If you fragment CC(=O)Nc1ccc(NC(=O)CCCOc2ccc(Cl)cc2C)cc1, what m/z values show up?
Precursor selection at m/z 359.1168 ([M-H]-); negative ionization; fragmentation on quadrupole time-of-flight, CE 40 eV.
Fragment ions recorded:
strong (>30%): 141.011 [C7H6ClO-]
medium (5-30%): 175.049 [C9H7N2O2-] 175.053 175.088 217.097
weak (<5%): 108.053 147.055 [C8H7N2O-] 175.106 217.112
Collision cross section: 187.7
